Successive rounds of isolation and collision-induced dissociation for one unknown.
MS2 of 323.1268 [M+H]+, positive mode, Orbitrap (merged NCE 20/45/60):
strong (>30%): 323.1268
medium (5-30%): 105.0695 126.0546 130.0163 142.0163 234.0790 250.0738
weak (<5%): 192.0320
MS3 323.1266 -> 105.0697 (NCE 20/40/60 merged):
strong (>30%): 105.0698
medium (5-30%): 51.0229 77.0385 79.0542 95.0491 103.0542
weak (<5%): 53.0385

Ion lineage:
C15H20ClN4O2+ -(C7H11ClN4O2)-> C8H9+
Neutral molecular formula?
C15H19ClN4O2
Canonical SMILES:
CN1CC2(CC3CCC(C2)N3c2ncc(Cl)cn2)OCC1=O
